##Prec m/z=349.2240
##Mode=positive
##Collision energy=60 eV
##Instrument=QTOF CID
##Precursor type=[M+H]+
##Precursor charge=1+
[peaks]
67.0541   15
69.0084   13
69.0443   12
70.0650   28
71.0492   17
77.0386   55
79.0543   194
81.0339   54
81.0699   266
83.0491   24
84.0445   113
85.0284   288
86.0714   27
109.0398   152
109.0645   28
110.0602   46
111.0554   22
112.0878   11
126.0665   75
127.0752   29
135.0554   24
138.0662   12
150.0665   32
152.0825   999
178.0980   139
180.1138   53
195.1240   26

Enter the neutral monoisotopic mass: 348.2161. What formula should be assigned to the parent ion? C18H29N4O3+. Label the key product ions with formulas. 152.0825 C7H10N3O+; 85.0284 C4H5O2+; 81.0699 C6H9+. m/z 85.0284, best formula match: C4H5O2+. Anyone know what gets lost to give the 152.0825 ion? C11H19NO2. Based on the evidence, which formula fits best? C18H28N4O3. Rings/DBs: 7. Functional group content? amide, aniline nitrogen, piperazine, pyrimidine. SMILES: CCOc1cc(C)nc(N2CCN(C(=O)CCC3CCCO3)CC2)n1.
